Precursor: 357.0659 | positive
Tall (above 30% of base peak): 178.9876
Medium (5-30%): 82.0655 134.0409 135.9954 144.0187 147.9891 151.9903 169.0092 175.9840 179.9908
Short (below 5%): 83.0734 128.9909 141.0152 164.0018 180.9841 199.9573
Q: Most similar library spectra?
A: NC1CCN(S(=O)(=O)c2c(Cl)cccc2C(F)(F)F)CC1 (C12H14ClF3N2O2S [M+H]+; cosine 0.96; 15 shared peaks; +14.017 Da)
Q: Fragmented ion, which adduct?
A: [M+H]+
Q: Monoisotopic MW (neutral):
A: 356.0573
Q: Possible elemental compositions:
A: C10H17ClF4N2O3S (+0.5 ppm), C12H11F2N6O3P (-3.4 ppm), C13H16ClF3N2O2S (+3.7 ppm), C13H11ClF2N6O2 (-3.9 ppm); 143 CHNOPSFCl formulas within 10 ppm
Q: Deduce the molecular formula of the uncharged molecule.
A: C13H16ClF3N2O2S
Q: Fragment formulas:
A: 178.9876 C7H3ClF3+, 144.0187 C7H3F3+, 83.0734 C5H9N+, 82.0655 C5H8N+
Q: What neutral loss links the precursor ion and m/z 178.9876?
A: C6H14N2O2S
Q: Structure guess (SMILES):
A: CNC1CCN(S(=O)(=O)c2c(Cl)cccc2C(F)(F)F)CC1
Q: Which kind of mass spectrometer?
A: Bruker timsTOF Pro 2
Q: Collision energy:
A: 60 eV
